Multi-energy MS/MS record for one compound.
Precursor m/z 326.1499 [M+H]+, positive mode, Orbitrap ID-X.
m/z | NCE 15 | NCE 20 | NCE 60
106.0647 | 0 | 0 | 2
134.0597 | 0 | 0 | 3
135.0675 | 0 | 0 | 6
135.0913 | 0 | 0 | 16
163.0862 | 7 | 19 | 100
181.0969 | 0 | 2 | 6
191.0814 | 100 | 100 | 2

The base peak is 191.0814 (C10H11N2O2+) when the collision energy is low and 163.0862 (C9H11N2O+) when it is high.
Question: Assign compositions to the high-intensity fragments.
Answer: 191.0814 C10H11N2O2+, 163.0862 C9H11N2O+, 135.0913 C8H11N2+
Question: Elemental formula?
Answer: C18H19N3O3
Question: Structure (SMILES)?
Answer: CC(=O)c1ccc(NC(=O)Cn2nc3c(cc2=O)CCCC3)cc1
